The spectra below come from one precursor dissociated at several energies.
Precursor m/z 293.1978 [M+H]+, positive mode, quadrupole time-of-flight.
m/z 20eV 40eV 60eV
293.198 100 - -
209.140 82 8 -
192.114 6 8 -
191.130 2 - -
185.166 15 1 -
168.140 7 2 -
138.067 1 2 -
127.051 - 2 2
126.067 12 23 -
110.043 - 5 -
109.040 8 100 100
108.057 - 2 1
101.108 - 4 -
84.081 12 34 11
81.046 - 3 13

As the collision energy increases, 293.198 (C15H25N4O2+) gives way to 109.040 (C5H5N2O+) as the dominant ion.
Q: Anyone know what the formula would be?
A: C15H24N4O2
Q: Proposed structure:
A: Cc1nc(C(=O)NC2CCN(C(=O)CC(C)C)CC2)c[nH]1
